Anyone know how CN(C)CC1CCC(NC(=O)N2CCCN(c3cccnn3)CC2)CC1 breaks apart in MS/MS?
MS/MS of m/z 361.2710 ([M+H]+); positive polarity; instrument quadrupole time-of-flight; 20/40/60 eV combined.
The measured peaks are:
95.086 / 0.093 "C7H11+", 108.056 / 0.190 "C5H6N3+", 122.072 / 0.107 "C6H8N3+", 134.072 / 0.047 "C7H8N3+", 136.087 / 0.549 "C7H10N3+", 138.092 / 0.036 "C8H12NO+", 162.103 / 0.063 "C9H12N3+", 177.078 / 0.022 "C8H9N4O+", 179.130 / 0.863 "C9H15N4+", 183.150 / 0.348 "C10H19N2O+", 205.109 / 0.140 "C10H13N4O+", 361.272 / 1.000 "C19H33N6O+"
CCS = 179.3
